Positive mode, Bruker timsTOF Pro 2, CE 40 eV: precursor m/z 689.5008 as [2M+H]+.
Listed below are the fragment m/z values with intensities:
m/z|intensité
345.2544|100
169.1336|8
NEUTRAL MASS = 344.2464
PRECURSOR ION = C42H65N4O4+
FRAGMENTS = 345.2544 C21H33N2O2+; 169.1336 C9H17N2O+
FORMULA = C21H32N2O2
RDBE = 7
GROUPS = amide; lactam; piperidine
SMILES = O=C(CC12CC3CC(CC(C3)C1)C2)N1CCC(N2CCCC2=O)CC1
